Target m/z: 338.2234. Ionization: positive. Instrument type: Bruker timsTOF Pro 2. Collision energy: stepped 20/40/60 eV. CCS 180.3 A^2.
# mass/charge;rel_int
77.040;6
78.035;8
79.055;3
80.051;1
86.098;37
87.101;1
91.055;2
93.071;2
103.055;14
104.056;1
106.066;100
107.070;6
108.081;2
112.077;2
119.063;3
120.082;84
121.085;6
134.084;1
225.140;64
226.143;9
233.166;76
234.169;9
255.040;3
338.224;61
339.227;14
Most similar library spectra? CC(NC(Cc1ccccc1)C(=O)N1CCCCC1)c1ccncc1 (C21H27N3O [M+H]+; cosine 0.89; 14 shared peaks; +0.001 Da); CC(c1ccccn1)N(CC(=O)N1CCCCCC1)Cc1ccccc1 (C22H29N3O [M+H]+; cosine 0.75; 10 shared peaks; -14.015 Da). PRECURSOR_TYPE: [M+H]+. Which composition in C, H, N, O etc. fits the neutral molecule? C21H27N3O. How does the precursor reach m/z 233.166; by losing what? C7H7N. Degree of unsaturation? 10. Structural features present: amide; secondary amine; benzene ring; pyridine; piperidine. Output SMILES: C(C)(NC(Cc1ccccc1)C(=O)N1CCCCC1)c1cccnc1.
